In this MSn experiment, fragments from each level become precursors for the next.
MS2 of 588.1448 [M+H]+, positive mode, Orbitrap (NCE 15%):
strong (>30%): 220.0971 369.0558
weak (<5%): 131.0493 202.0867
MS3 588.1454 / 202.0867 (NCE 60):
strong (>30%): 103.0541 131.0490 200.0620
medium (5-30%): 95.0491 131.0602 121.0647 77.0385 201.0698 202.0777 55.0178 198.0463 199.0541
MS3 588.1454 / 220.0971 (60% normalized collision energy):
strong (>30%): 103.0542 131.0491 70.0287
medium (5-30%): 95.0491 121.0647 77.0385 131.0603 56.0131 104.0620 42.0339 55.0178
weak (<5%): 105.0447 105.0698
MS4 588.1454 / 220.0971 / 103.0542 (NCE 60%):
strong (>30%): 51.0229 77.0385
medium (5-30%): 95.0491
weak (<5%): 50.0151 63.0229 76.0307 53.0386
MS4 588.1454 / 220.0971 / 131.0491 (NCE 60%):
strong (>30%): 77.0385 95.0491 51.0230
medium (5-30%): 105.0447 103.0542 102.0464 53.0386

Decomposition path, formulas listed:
C32H28Cl2N3O4+, minus C20H16Cl2N2O2 gives C12H12NO2+
C32H28Cl2N3O4+, minus C20H14Cl2N2O gives C12H14NO3+, minus C4H7NO3 gives C8H7+
C32H28Cl2N3O4+, minus C20H14Cl2N2O gives C12H14NO3+, minus C3H7NO2 gives C9H7O+
Question: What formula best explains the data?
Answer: C32H27Cl2N3O4
Question: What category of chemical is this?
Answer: Pyrazoles
Question: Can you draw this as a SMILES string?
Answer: COc1ccc2cc(-c3cc(-c4cc(Cl)cc(Cl)c4)nn3C(C)c3ccc(C(=O)NCCC(=O)O)cc3)ccc2c1
